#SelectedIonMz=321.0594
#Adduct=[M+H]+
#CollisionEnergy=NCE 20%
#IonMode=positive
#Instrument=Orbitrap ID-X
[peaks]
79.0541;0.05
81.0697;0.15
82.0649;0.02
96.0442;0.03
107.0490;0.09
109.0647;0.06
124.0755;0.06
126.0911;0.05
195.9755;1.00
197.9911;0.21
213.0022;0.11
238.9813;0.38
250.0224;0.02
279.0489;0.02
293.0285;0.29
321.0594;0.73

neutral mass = 320.0524
formula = C15H17BrN2O
fragments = 293.0285 C13H14BrN2O+; 238.9813 C9H8BrN2O+; 197.9911 C8H9BrN+; 195.9755 C8H7BrN+; 81.0697 C6H9+
neutral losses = C2H4 (ethylene) to 293.0285
groups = amide, benzene ring, aryl bromide
smiles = C1CCC12CC2C(=O)NN=C(C)c1ccc(Br)cc1
